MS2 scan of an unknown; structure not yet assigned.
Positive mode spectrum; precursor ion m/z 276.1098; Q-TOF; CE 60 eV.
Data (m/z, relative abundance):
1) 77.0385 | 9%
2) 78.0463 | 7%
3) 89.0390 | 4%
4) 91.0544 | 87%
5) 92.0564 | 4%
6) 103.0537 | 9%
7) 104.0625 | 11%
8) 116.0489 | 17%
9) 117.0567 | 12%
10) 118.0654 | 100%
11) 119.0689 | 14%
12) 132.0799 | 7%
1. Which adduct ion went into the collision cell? [M+H]+
2. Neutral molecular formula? C12H13N5O3
3. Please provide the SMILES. Cc1ccc(-c2nnn(CC(=O)NCC(=O)O)n2)cc1
